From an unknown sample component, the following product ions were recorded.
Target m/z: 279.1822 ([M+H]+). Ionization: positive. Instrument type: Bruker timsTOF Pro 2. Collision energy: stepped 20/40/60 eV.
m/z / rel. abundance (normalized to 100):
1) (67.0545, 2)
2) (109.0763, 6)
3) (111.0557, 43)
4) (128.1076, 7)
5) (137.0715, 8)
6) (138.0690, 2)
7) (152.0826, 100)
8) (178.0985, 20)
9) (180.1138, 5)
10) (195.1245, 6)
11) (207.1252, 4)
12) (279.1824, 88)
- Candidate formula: C14H22N4O2
- Write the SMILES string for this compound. n1cnc(OC)cc1N1CCN(C2CCOCC2)CC1
